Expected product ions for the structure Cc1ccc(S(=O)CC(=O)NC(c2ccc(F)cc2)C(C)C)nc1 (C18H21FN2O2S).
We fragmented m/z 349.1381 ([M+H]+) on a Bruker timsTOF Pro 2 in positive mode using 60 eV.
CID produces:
above 30% of base peak at m/z 92.0504; 109.0456.
5-30% at m/z 83.0300; 126.0380; 138.0382.
below 5% at m/z 103.0553; 123.0615; 125.0406; 139.0022; 140.0170; 141.0249; 199.0799.
